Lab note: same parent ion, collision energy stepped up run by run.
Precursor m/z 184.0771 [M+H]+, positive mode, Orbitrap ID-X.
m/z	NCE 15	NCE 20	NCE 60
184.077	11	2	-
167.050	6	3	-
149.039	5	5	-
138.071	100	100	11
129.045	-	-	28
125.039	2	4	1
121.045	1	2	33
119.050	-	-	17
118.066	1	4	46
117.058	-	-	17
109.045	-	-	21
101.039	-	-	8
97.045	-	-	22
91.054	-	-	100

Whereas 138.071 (C8H9FN+) is the most intense fragment under gentle conditions, 91.054 (C7H7+) prevails under harsh ones.
FRAGMENTS	138.071 C8H9FN+, 121.045 C8H6F+, 119.050 C8H7O+, 118.066 C8H8N+, 117.058 C8H7N+, 109.045 C7H6F+, 97.045 C6H6F+, 91.054 C7H7+
FORMULA	C9H10FNO2
SMILES	C(N)(Cc1ccc(F)cc1)C(=O)O
NAME	p-FLUOROPHENYLALANINE
